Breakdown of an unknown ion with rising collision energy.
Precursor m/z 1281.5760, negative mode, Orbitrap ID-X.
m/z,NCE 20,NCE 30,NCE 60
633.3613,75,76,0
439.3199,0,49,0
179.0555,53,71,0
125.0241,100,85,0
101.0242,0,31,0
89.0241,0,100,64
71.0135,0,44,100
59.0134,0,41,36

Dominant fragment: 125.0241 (C6H5O3-) at low energy, 71.0135 (C3H3O2-) at high energy.
Ion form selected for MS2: [M-H]-
Key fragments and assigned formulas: 179.0555 C6H11O6-; 125.0241 C6H5O3-; 101.0242 C4H5O3-; 89.0241 C3H5O3-; 71.0135 C3H3O2-; 59.0134 C2H3O2-
Chemical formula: C59H94O30
Which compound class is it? Lipids and lipid-like molecules > Prenol lipids > Terpene glycosides
NPClassifier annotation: Terpenoids / Triterpenoids / Oleanane triterpenoids
Which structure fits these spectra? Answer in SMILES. C1(OCC2OC(OCC3OC(OC(=O)C45CCC(C)(C)CC4C4=CCC6C7(C)CCC(OC8OCC(O)C(O)C8O)C(C)(C(=O)O)C7CCC6(C)C4(C)CC5O)C(O)C(OC4OC(CO)C(O)C(O)C4O)C3O)C(O)C(O)C2O)OC(CO)C(O)C(O)C1O
Organisms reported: Saponaria officinalis
